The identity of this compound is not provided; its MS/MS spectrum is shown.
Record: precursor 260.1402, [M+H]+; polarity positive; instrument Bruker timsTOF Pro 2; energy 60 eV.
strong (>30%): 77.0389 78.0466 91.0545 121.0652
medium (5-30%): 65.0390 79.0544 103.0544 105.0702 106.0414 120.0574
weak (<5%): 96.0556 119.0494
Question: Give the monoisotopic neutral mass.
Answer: 259.1321
Question: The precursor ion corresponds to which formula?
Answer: C14H18N3O2+
Question: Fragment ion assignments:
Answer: 121.0652 C8H9O+; 105.0702 C8H9+; 103.0544 C8H7+; 91.0545 C7H7+; 79.0544 C6H7+; 78.0466 C6H6+; 77.0389 C6H5+; 65.0390 C5H5+
Question: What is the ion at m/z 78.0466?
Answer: C6H6+
Question: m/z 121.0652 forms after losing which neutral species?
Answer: C6H9N3O
Question: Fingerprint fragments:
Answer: 91.0545 = benzyl/tropylium; 77.0389 = phenyl
Question: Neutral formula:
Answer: C14H17N3O2
Question: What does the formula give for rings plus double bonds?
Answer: 8
Question: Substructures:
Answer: amide; methoxy; benzene ring; pyrazole
Question: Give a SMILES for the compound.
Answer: COc1cccc(CCC(=O)Nc2cnn(C)c2)c1
